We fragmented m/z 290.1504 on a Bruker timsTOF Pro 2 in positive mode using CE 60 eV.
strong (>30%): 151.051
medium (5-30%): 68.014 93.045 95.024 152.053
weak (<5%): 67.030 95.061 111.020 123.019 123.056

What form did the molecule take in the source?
[M+H]+
What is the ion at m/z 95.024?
C4H3N2O+
Suggest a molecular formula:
C15H19N3O3
Sum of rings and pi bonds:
8
SMILES:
O=C(c1cc2n(n1)CCCO2)N1CC2C3CCC(O3)C2C1
